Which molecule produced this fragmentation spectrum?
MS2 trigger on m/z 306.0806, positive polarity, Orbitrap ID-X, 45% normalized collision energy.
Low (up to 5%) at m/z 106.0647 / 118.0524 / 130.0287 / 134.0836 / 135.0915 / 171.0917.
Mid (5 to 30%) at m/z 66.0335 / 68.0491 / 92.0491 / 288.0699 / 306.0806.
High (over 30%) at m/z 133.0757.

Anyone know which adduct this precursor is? [M+H]+. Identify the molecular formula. C15H13ClFN3O. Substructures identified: amide; benzene ring; pyrimidine; aryl fluoride; aryl chloride. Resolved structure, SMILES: Cc1cc(C(=O)Nc2ccc(F)cc2Cl)nc(C2CC2)n1.
